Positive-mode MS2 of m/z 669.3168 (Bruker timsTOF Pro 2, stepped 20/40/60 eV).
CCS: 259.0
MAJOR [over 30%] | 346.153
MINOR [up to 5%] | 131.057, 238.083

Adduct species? [2M+Na]+
Chemical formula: C19H21N3O2
Canonical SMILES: CC(=O)N1CCc2ccccc2C1CC(=O)NCc1ccccn1
What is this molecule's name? 2-(2-acetyl-1,2,3,4-tetrahydroisoquinolin-1-yl)-N-[(pyridin-2-yl)methyl]acetamide
